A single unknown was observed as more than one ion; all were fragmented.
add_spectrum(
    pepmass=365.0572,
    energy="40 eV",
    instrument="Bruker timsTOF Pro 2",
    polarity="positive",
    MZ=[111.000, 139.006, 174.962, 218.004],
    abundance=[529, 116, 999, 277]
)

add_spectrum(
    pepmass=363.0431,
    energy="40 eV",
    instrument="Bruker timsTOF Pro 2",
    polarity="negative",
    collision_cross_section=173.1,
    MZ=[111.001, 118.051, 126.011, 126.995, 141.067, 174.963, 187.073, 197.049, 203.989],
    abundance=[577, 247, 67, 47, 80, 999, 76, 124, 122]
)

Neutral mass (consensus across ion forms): 364.0499 from 365.0572 as [M+H]+, 364.0504 from 363.0431 as [M-H]-
{"formula": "C13H17ClN2O6S", "fragments": "from the [M+H]+ precursor, 218.004 C8H9ClNO2S+, 174.962 C6H4ClO2S+, 111.000 C6H4Cl+", "name": "2-hydroxy-2-methyl-3-[2-(N-methyl-4-chlorobenzenesulfonamido)acetamido]propanoic acid", "smiles": "c1cc(S(=O)(=O)N(C)CC(=O)NCC(C)(O)C(=O)O)ccc1Cl"}
